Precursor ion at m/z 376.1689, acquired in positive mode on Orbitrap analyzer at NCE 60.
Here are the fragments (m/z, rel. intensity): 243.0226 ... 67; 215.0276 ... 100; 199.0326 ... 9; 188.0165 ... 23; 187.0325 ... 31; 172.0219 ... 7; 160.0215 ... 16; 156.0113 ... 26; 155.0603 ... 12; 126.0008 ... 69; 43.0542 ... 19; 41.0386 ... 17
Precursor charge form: [M+H]+
Which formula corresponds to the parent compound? C19H25N3O3S
Any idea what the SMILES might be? CCCN(CCC)C(=O)c1ccc(NC(=O)c2scnc2COC)cc1
